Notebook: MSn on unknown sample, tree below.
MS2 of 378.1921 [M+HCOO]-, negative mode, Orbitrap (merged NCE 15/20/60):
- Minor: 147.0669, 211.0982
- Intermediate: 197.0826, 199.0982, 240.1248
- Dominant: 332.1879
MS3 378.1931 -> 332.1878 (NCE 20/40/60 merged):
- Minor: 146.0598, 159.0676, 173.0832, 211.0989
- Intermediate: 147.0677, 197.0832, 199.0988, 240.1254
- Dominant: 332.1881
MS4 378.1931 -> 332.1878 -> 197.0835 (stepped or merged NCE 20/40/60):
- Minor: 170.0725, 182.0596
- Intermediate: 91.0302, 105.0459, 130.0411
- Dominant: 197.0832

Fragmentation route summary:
C21H24N5O2- -(CH2O2)-> C20H22N5- -(C9H13N)-> C11H9N4-
Formula	C20H23N5
Smiles	Cc1cc2ncnc(N3CC4CN(Cc5ccccc5)CC4C3)c2[nH]1
